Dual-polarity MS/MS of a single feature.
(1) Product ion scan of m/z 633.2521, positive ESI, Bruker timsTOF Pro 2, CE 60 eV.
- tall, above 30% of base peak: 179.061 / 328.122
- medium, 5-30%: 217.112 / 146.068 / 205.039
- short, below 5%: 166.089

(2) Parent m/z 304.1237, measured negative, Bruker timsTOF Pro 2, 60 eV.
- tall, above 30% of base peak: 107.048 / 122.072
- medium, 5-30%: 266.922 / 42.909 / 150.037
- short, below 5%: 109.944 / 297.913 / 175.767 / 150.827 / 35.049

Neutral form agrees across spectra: 305.1314 from 633.2521 as [2M+Na]+, 305.1310 from 304.1237 as [M-H]-.
{"formula": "C14H19N5OS", "fragments": "from the [M-H]- precursor, 122.072 C6H8N3-", "smiles": "CCc1ncc(NC(=O)NC(C)(C)c2ncc(C)s2)cn1"}
